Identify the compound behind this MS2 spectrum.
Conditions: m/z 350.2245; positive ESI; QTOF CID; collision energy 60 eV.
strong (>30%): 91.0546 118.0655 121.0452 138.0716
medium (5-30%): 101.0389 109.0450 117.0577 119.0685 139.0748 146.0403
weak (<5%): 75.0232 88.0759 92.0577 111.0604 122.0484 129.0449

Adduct [M+H]+ -> M = 350.2245 - 1.0073 = 349.2172 Da
Accurate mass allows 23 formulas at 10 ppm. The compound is C19H28FN3O2 (+1.9 ppm, 7 rings plus double bonds).
Given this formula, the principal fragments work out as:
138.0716 C8H9FN+, loss of C11H20N2O2
121.0452 C8H6F+, loss of C11H23N3O2
118.0655 C8H8N+, loss of C11H21FN2O2
101.0389 C8H5+, loss of C11H24FN3O2
91.0546 C7H7+, loss of C12H22FN3O2; benzyl/tropylium
Possible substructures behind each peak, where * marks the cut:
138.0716 *NCC(*)c1ccc(F)cc1
121.0452 *CC(*)c1ccc(F)cc1
Spectrum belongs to 3-cyclohexyl-1-[2-(4-fluorophenyl)-2-(morpholin-4-yl)ethyl]urea (C19H28FN3O2); structure given as O=C(NCC(c1ccc(F)cc1)N1CCOCC1)NC1CCCCC1.
